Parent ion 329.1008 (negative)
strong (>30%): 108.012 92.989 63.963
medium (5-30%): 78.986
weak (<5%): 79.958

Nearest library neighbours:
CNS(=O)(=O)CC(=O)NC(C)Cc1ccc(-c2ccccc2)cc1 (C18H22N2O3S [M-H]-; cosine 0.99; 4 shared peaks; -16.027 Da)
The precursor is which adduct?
[M-H]-
Exact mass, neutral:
330.1072
Formula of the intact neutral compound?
C14H22N2O3S2
What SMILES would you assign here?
CNS(=O)(=O)CC(=O)NCc1cc2c(s1)CCC(C)(C)C2
Instrument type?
Bruker timsTOF Pro 2
Energy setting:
60 eV
CCS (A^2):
184.3
